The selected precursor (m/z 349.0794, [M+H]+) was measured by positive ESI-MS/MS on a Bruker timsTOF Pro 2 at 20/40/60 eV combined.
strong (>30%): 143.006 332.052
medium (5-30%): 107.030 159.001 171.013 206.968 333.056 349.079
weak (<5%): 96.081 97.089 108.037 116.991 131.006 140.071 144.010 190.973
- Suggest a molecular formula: C14H18ClFN2O3S
- Compound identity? 2-[1-(2-chloro-4-fluoro-5-methylbenzenesulfonyl)piperidin-3-yl]acetamide
- Structural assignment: Cc1cc(S(=O)(=O)N2CCCC(CC(N)=O)C2)c(Cl)cc1F
